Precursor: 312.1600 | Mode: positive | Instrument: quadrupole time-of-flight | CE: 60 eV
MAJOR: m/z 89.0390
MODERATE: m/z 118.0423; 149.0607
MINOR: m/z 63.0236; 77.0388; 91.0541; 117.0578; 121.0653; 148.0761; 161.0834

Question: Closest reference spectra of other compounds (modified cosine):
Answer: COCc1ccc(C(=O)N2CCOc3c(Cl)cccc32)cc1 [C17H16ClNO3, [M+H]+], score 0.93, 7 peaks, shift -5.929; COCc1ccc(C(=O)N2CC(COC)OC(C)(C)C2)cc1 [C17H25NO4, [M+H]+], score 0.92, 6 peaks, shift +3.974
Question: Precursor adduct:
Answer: [M+H]+
Question: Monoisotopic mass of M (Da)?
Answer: 311.1521
Question: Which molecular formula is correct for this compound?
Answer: C19H21NO3
Question: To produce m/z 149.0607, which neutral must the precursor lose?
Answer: C10H13NO
Question: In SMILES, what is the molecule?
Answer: COCc1ccc(C(=O)N2CCOCC2c2ccccc2)cc1
